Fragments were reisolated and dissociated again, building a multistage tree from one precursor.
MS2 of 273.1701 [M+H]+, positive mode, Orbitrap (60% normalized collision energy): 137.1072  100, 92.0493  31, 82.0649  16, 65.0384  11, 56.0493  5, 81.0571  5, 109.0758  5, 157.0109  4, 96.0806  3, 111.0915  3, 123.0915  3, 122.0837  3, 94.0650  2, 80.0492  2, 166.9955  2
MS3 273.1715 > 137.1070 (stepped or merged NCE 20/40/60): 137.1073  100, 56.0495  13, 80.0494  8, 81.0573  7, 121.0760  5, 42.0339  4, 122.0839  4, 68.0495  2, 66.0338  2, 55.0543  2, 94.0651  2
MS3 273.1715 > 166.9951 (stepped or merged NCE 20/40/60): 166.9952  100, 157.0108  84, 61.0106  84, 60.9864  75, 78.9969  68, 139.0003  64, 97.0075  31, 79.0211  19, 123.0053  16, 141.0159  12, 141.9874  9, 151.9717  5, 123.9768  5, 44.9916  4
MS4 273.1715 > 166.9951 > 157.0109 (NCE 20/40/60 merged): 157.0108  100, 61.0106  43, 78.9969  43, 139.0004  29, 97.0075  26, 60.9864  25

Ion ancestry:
C15H21N4O+ -(C7H8N2O)-> C8H13N2+
formula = C15H20N4O
smiles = Cc1nn(C)c(C)c1C(C)C(=O)NCc1cccnc1
